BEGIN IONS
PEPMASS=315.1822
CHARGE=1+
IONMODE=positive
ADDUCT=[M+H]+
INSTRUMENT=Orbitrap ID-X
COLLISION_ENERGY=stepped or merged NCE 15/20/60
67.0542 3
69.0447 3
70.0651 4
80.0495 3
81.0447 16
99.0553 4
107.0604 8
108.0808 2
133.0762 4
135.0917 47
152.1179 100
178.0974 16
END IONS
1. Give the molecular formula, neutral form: C17H22N4O2
2. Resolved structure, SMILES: COCc1cccc(NC(=O)N2CCCCC2c2ccn[nH]2)c1
